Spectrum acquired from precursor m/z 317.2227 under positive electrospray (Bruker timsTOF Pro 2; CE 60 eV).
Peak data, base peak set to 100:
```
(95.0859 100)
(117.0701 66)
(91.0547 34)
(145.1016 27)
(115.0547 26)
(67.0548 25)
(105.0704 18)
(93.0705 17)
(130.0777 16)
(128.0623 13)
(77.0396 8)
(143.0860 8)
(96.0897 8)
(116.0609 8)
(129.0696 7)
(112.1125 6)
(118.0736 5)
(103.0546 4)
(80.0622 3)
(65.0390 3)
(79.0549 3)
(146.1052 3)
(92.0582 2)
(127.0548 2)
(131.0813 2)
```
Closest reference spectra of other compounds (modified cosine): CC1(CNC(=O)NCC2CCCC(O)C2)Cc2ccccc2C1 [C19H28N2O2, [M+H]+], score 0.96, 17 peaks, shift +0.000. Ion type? [M+H]+. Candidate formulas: C19H28N2O2 (+1.1 ppm), C9H26F2N8O2 (+2.4 ppm), C12H25FN8O (+6.0 ppm); 12 CHNOPSFCl formulas within 10 ppm. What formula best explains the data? C19H28N2O2. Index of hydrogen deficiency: 7. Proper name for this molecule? 3-[2-(2,3-dihydro-1H-inden-2-yl)ethyl]-1-[(3-hydroxycyclohexyl)methyl]urea. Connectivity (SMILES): O=C(NCCC1Cc2ccccc2C1)NCC1CCCC(O)C1.
